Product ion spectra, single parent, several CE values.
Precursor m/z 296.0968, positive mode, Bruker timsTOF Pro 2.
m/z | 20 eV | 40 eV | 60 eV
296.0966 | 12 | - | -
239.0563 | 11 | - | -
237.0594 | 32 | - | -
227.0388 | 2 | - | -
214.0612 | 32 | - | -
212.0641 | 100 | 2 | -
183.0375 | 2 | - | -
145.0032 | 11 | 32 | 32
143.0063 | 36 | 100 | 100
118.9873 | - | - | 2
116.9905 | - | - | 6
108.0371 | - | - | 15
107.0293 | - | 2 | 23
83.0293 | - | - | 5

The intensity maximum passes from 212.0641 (C11H12ClFN+) at low energy to 143.0063 (C7H5ClF+) at high energy.
adduct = [M+H]+
fragments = 212.0641 C11H12ClFN+, 143.0063 C7H5ClF+, 108.0371 C7H5F+, 107.0293 C7H4F+
formula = C14H15ClFN3O
smiles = c1ccc(Cl)c(CN(Cc2nnc(C)o2)C2CC2)c1F
